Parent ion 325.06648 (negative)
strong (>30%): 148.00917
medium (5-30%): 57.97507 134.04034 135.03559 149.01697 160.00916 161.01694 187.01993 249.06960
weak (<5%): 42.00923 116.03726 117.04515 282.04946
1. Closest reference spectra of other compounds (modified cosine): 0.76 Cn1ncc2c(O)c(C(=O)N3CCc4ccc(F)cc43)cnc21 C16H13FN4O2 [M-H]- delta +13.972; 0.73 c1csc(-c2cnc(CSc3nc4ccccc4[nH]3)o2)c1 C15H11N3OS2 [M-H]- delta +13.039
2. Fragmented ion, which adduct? [M-H]-
3. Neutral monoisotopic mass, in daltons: 326.0750
4. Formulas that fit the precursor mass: C12H9F3N6O2 (-0.5 ppm), C10H18ClF3O6 (-2.0 ppm), C15H11FN6S (-3.8 ppm), C9H15F5N2O3S (+4.3 ppm); 43 CHNOPSFCl formulas within 5 ppm
5. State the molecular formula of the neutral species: C15H11FN6S
6. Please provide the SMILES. Fc1ccc(-n2nnnc2CSc2nc3ccccc3[nH]2)cc1
7. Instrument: Orbitrap ID-X
8. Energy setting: NCE 60
